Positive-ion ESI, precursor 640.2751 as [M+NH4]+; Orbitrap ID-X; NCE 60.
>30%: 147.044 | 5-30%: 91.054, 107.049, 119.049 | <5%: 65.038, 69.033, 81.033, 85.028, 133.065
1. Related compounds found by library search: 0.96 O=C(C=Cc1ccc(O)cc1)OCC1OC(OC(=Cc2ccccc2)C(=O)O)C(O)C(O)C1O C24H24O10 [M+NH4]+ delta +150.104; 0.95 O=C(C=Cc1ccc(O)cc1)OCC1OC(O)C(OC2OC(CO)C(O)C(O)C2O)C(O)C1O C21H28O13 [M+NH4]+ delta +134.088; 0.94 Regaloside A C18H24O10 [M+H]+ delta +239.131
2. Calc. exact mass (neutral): 622.2414
3. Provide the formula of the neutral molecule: C34H38O11
4. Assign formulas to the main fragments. 147.044 C9H7O2+, 119.049 C8H7O+, 91.054 C7H7+
5. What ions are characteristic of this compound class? 147.044 = coumaroyl acylium, 107.049 = hydroxybenzyl, 91.054 = benzyl/tropylium
6. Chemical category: Diarylheptanoids / Linear diarylheptanoids
7. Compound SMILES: O=C(CCc1ccc(O)cc1)CC(CCc1ccc(O)cc1)OC1OC(COC(=O)C=Cc2ccc(O)cc2)C(O)C(O)C1O
